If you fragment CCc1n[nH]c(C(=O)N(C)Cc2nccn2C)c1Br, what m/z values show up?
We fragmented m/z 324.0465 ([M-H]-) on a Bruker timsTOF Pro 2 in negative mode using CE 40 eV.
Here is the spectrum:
strong (>30%): 78.920 [Br-]
medium (5-30%): 116.921 117.930 172.973 [C5H6BrN2-] 199.959 324.048 [C12H15BrN5O-]
weak (<5%): 142.924 [C3BrN2-] 145.051
CCS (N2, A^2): 165.1
